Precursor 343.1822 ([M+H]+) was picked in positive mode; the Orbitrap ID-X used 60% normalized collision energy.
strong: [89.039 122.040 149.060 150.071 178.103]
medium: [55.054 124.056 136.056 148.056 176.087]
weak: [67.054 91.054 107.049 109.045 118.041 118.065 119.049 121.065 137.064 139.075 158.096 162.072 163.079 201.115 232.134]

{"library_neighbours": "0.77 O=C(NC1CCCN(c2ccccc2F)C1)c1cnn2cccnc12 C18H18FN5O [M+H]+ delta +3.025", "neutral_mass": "342.1744", "formula": "C20H23FN2O2", "fragments": "178.103 C11H13FN+; 150.071 C9H9FN+; 149.060 C9H9O2+; 122.040 C7H5FN+; 89.039 C7H5+", "smiles": "COCc1ccc(C(=O)NC2CCCN(c3ccccc3F)C2)cc1"}
